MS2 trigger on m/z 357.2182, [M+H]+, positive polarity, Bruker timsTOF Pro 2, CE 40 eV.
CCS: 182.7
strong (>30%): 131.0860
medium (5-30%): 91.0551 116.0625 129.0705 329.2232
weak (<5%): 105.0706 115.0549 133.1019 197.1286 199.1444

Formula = C21H28N2O3
Groups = amide; benzene ring; piperidine
Smiles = Cc1cccc(C2(C(=O)N3CCC(C4CCC(C(N)=O)O4)CC3)CC2)c1
Name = (2R,5S)-5-{1-[1-(3-methylphenyl)cyclopropanecarbonyl]piperidin-4-yl}oxolane-2-carboxamide
